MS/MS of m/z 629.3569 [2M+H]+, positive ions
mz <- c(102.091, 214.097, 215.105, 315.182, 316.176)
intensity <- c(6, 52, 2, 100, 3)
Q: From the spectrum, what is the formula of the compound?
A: C17H22N4O2
Q: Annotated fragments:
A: 315.182 C17H23N4O2+; 214.097 C12H12N3O+; 102.091 C5H12NO+
Q: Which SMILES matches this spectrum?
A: CC(NC(=O)N1CCCC1CO)c1cccc(-n2ccnc2)c1
Q: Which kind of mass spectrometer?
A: Bruker timsTOF Pro 2
Q: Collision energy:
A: stepped 20/40/60 eV
Q: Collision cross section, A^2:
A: 236.2
